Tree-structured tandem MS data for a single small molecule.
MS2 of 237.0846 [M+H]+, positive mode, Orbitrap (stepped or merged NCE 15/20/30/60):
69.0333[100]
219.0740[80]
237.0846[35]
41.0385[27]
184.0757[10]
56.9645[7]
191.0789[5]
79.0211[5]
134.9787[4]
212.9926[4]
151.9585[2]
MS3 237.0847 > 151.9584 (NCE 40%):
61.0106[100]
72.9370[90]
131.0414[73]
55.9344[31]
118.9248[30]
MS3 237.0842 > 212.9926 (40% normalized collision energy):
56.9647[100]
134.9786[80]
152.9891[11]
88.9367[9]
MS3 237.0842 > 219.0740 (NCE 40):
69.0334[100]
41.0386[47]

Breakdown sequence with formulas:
C9H12F3N2O2+ -(H2O)-> C9H10F3N2O+
{"formula": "C9H11F3N2O2", "smiles": "Cc1cc(C(F)(F)F)nn1CC(C)C(=O)O"}
